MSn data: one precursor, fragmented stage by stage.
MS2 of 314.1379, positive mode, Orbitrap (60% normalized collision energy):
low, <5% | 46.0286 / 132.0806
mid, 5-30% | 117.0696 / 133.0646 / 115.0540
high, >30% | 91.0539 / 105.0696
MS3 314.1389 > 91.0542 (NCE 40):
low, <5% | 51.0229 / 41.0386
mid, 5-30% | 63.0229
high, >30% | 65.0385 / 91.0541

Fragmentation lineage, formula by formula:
C18H20NO4+ -(C11H13NO4)-> C7H7+
Question: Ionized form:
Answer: [M+H]+
Question: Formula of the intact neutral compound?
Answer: C18H19NO4
Question: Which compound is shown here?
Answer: CPA inhibitor
Question: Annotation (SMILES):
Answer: O=C(O)C(Cc1ccccc1)CN(O)C(=O)Cc1ccccc1
